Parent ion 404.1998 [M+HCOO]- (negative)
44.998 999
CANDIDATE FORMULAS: C22H30ClNO (0.0 ppm), C20H26FN3O2 (+1.9 ppm), C18H31FNO3P (-2.7 ppm); 20 CHNOPSFCl formulas within 5 ppm
FORMULA: C20H26FN3O2
PRECURSOR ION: C21H27FN3O4-
SMILES: O=C(NCC1(c2ccc(F)cc2)CC1)NC1CCN(C(=O)C2CC2)CC1
INSTRUMENT: Orbitrap ID-X
COLLISION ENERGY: 60% (normalized)
